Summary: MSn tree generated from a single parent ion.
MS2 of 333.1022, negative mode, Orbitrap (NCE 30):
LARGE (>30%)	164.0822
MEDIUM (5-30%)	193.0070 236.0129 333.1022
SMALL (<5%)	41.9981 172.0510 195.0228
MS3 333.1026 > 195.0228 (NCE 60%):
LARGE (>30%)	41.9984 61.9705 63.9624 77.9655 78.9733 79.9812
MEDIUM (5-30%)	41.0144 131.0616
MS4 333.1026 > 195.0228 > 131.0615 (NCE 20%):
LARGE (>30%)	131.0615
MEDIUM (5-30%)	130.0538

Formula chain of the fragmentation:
C15H17N4O3S- -(C7H10N2O)-> C8H7N2O2S- -(O2S)-> C8H7N2-
Adduct: [M-H]-
Formula: C15H18N4O3S
Smiles: CCC(C#N)(CC)c1nc(Cc2cccc(S(N)(=O)=O)c2)no1
